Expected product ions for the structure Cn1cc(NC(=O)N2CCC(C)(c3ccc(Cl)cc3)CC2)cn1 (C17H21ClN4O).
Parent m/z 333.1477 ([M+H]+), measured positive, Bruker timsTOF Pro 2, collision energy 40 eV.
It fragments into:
over 30% at m/z 124.0509.
5 to 30% at m/z 81.0454 98.0972 151.0315 194.0739 210.1049.
up to 5% at m/z 82.0531 96.0564 97.0400 125.0155 165.0470 179.0266.
CCS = 182.0
